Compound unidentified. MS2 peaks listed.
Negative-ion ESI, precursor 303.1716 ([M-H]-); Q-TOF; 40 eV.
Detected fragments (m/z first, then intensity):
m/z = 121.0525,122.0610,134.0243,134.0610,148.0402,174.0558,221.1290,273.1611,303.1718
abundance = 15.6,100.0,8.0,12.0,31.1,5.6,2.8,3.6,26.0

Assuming [M-H]-, what neutral mass results? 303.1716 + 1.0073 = 304.1789 Da.
Tolerance 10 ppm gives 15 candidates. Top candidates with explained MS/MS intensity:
C17H24N2O3 +0.6 ppm, 91%
C10H24N8OS -1.7 ppm, 69%
C12H25ClN6O +3.4 ppm, 83%
C11H25N6O2P +4.0 ppm, 73%
C10H21FN8O2 +5.7 ppm, 73%
With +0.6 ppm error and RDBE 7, C17H24N2O3 fits the fragments better than the alternatives.
My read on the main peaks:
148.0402 C8H6NO2-, loss of C9H17NO
134.0610 C8H8NO-, loss of C9H15NO2
134.0243 C7H4NO2-, loss of C10H19NO
122.0610 C7H8NO-, loss of C10H15NO2
121.0525 C7H7NO-, loss of C10H16NO2
Structural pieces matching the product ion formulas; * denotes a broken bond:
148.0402 *C(=O)Nc1ccc(C)c(O)c1
134.0610 *C(=O)Nc1ccc(C)c(*)c1
134.0243 *C(=O)Nc1ccc(*)c(O)c1
122.0610 *Nc1ccc(C)c(O)c1
Which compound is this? 4-cyclopentyl-N-(3-hydroxy-4-methylphenyl)morpholine-3-carboxamide, C17H24N2O3, SMILES C1COCC(C(=O)Nc2ccc(C)c(O)c2)N1C1CCCC1.
